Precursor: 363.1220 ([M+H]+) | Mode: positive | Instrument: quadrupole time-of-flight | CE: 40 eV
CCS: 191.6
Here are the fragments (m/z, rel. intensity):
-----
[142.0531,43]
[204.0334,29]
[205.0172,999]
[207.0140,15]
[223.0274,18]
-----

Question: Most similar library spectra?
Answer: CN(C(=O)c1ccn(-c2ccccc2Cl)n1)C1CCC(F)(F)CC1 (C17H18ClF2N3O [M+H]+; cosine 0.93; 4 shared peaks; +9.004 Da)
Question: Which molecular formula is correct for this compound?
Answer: C17H19ClN4O3
Question: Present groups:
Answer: amide, carbamate, benzene ring, pyrazole, aryl chloride
Question: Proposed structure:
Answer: C(=O)(c1ccn(-c2ccccc2Cl)n1)N1CC(OC(=O)NC(C)C)C1
